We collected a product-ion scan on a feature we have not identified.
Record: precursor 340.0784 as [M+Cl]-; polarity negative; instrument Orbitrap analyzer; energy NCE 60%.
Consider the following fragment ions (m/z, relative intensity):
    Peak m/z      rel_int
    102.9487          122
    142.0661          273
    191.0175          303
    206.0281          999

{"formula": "C16H19NO3S", "smiles": "O=S(=O)(NCC1(O)CCCC1)c1ccc2ccccc2c1"}
